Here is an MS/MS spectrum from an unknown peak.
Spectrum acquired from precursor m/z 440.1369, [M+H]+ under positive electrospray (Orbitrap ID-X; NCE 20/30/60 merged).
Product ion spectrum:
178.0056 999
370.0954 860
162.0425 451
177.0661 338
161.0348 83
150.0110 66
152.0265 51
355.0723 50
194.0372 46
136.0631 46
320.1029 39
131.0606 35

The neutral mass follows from [M+H]+ as 440.1369 - 1.0073 = 439.1296 Da.
115 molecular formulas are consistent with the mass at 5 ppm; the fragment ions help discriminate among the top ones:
C22H22N3O5P -0.2 ppm, 100%
C23H22ClN3O4 -0.6 ppm, 100%
C21H18FN5O5 +1.0 ppm, 100%
While C23H22ClN3O4 and C22H22N3O5P explain an equal share of the peaks, the assignment goes to C23H22ClN3O4 (-0.6 ppm, RDBE 14).
Top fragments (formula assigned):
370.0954 C19H17ClN3O3+, loss of C4H6O
194.0372 C10H9ClNO+, loss of C13H14N2O3
178.0056 C9H5ClNO+, loss of C14H18N2O3
177.0661 C9H9N2O2+, loss of C14H14ClNO2
161.0348 C8H5N2O2+, loss of C15H18ClNO2
152.0265 C8H7ClN+, loss of C15H16N2O4
150.0110 C8H5ClN+, loss of C15H18N2O4
Output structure Cc1onc(-c2ccccc2Cl)c1C(=O)Nc1ccc2c(c1)OCC(C)(C)C(=O)N2C, formula C23H22ClN3O4.
